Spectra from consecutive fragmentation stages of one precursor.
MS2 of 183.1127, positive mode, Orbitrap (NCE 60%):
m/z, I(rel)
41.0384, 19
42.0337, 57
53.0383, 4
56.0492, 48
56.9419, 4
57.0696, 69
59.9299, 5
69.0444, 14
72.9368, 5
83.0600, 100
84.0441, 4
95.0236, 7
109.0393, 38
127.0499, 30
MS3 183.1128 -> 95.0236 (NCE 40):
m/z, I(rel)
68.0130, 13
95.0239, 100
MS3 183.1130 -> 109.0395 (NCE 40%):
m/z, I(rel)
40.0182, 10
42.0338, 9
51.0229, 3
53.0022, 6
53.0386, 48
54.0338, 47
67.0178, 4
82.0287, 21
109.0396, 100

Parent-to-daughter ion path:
C9H15N2O2+ -(C5H12O)-> C4H3N2O+
C9H15N2O2+ -(C4H10O)-> C5H5N2O+
adduct: [M+H]+
formula: C9H14N2O2
smiles: Cc1nn(C(C)(C)C)cc1C(=O)O
